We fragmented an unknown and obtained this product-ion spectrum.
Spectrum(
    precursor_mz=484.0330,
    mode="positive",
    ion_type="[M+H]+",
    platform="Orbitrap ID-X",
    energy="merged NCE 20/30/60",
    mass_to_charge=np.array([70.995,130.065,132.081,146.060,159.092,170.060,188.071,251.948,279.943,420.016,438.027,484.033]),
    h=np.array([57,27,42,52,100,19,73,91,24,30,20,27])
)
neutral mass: 483.0252
precursor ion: C22H19BrN3O3S+
fragments: 251.948 C10H7BrNS+; 188.071 C11H10NO2+; 159.092 C10H11N2+
diagnostic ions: 159.092 = tryptophan immonium, 130.065 = indolylmethyl (quinolinium)
formula: C22H18BrN3O3S
rdbe: 15
class: Carboxylic acids and derivatives
groups: carboxylic acid, amide, benzene ring, indole, thiazole, aryl bromide
smiles: O=C(Cc1csc(-c2cccc(Br)c2)n1)NC(Cc1c[nH]c2ccccc12)C(=O)O
